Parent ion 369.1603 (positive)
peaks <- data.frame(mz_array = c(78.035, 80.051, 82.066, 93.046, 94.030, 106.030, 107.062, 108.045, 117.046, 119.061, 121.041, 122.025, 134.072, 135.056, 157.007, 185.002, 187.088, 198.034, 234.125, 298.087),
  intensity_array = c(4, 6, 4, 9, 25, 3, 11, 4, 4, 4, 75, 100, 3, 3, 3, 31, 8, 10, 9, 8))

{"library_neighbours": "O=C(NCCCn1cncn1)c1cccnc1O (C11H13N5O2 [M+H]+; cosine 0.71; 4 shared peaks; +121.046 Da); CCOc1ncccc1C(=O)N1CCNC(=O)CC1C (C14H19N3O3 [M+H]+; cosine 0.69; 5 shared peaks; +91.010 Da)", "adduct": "[M+H]+", "candidate_formulas": "C9H21F5N8S (+0.1 ppm), C17H25F4O2P (+0.5 ppm), C16H24N4O4S (+3.3 ppm), C10H24ClF3N6O3 (-5.5 ppm); 81 CHNOPSFCl formulas within 10 ppm", "formula": "C16H24N4O4S", "groups": "amide, methoxy, tertiary amine, sulfonamide, pyridine, pyrrolidine", "smiles": "COC1CC(CN2CCCC2)N(C(=O)c2ccc(S(N)(=O)=O)nc2)C1", "instrument": "Bruker timsTOF Pro 2", "collision_energy": "60 eV", "ccs": "194.2"}
